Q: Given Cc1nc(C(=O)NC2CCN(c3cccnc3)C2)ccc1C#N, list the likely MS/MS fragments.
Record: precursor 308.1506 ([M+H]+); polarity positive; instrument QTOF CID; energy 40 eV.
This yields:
78.034 196 C5H4N+
105.045 291 C6H5N2+
107.060 232 C6H7N2+
117.045 262 C7H5N2+
119.061 168 C7H7N2+
130.065 219 C9H8N+
132.068 251 C8H8N2+
145.076 143 C9H9N2+
147.092 969 C9H11N2+
190.098 999 C10H12N3O+
308.151 139 C17H18N5O+
Ion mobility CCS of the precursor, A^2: 182.9
